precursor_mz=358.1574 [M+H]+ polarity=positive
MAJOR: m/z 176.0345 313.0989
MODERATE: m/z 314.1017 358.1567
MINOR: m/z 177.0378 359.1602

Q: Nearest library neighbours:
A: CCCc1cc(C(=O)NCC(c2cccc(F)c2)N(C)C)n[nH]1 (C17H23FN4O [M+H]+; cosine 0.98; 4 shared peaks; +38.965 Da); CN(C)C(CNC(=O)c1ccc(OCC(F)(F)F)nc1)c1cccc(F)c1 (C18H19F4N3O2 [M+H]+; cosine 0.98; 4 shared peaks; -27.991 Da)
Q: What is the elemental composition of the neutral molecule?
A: C19H20FN3O3
Q: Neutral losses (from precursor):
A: C2H7N (dimethylamine or ethylamine) to 313.0989
Q: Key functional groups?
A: amide; lactam; tertiary amine; benzene ring; aryl fluoride
Q: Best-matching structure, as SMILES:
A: C1Oc2cc(C(=O)NCC(c3cccc(F)c3)N(C)C)ccc2NC1=O
Q: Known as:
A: N-[2-(dimethylamino)-2-(3-fluorophenyl)ethyl]-3-oxo-3,4-dihydro-2H-1,4-benzoxazine-7-carboxamide
Q: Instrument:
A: Bruker timsTOF Pro 2
Q: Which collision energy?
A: 20 eV
Q: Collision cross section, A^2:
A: 190.6
